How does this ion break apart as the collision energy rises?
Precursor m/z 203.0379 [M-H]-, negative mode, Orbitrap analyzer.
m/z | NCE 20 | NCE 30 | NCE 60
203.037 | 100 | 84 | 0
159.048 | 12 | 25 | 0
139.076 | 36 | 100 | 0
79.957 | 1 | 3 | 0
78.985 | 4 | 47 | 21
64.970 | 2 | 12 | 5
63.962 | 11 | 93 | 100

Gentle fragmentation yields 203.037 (C8H11O4S-) as the main ion, while stronger fragmentation makes 63.962 (O2S-) the main ion.
Question: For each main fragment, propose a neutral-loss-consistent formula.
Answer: 159.048 C7H11O2S-; 139.076 C8H11O2-; 78.985 CH3O2S-; 64.970 HO2S-; 63.962 O2S-
Question: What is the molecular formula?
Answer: C8H12O4S
Question: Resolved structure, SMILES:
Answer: O=C(O)C12CCC(C1)S(=O)(=O)CC2
